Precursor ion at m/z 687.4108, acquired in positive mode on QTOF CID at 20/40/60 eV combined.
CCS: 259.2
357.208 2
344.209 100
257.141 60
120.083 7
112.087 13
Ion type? [2M+H]+. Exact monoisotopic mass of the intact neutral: 343.2008. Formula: C18H25N5O2. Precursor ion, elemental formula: C36H51N10O4+. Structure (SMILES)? CCn1cc(NC(=O)NCc2ccc(CN3CCOCC3)cc2)cn1.
